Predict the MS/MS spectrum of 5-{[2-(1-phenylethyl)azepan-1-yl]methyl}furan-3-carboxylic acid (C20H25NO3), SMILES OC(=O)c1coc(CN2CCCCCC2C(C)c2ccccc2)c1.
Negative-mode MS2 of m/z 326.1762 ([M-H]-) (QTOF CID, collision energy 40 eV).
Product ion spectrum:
strong (>30%): 176.108 282.186
medium (5-30%): 95.037 96.045 108.045 178.124
weak (<5%): 80.027 107.037 136.076 266.155
CCS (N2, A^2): 190.2
